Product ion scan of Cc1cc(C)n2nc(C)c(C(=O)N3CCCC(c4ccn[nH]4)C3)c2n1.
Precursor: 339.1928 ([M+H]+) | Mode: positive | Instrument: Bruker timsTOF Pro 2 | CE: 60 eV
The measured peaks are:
>30%: 188.0825 [C10H10N3O+], 133.0766 [C8H9N2+] | 5-30%: 160.0875 [C9H10N3+], 107.0608 [C6H7N2+], 134.0747 | <5%: 93.0453 [C5H5N2+], 92.0498 [C6H6N+], 119.0607 [C7H7N2+], 173.0592
Collision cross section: 180.8
